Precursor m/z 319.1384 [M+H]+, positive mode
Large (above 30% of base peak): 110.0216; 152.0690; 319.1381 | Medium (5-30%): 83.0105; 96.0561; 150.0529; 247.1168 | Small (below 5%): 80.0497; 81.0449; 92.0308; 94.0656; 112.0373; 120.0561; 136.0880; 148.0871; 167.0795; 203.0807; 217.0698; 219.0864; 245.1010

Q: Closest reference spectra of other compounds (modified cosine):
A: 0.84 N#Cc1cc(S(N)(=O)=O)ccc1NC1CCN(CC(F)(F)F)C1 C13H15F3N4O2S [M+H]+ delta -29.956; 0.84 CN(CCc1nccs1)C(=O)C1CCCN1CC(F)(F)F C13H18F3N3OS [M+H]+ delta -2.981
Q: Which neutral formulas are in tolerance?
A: C14H22O8 (-1.1 ppm), C9H23ClN4O6 (+1.6 ppm), C13H17F3N4O2 (+2.4 ppm), C10H18N6O6 (+7.4 ppm), C16H14N8 (-9.5 ppm); 44 CHNOPSFCl formulas within 10 ppm
Q: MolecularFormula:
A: C13H17F3N4O2
Q: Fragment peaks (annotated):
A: 247.1168 C10H14F3N4+; 245.1010 C10H12F3N4+; 152.0690 C6H9F3N+; 150.0529 C6H7F3N+; 110.0216 C3H3F3N+; 96.0561 C4H6N3+; 83.0105 C2H2F3+
Q: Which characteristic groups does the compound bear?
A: ester; tertiary amine; pyrrolidine; pyrimidine; trifluoromethyl
Q: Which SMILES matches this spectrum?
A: CCOC(=O)c1nccc(NC2CCN(CC(F)(F)F)C2)n1
Q: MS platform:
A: Bruker timsTOF Pro 2
Q: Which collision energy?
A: stepped 20/40/60 eV
Q: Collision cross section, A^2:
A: 172.5
